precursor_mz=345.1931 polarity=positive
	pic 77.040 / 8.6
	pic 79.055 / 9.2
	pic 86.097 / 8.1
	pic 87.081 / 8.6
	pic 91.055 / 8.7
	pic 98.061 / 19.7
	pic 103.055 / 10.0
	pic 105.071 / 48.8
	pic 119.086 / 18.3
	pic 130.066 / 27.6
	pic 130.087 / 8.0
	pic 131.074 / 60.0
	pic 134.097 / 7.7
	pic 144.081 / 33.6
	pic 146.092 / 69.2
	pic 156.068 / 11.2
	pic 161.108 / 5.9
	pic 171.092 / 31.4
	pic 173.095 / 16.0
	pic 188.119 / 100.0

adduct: [M+H]+
formula: C18H24N4O3
precursor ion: C18H25N4O3+
diagnostic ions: 77.040 = phenyl
groups: amide, methoxy, carbamate, benzene ring, pyrazole
smiles: COC(=O)NC(C(=O)Nc1cc(-c2cc(C)cc(C)c2)n[nH]1)C(C)C
instrument: Bruker timsTOF Pro 2
collision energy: 60 eV
ccs: 191.4
